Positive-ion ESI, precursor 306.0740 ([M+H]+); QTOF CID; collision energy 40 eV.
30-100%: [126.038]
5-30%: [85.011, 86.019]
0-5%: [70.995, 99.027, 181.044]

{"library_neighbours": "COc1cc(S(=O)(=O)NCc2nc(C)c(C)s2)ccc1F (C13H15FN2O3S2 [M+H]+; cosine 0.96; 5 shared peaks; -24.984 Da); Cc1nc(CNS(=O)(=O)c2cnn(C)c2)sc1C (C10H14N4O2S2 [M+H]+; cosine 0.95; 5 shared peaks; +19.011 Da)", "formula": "C14H15N3OS2", "precursor_ion": "C14H16N3OS2+", "fragments": "181.044 C8H9N2OS+; 126.038 C6H8NS+", "smiles": "n1cn(Cc2nc(C)c(C)s2)c(=O)c2c(C)c(C)sc12", "name": "3-[(4,5-dimethyl-1,3-thiazol-2-yl)methyl]-5,6-dimethyl-3H,4H-thieno[2,3-d]pyrimidin-4-one"}
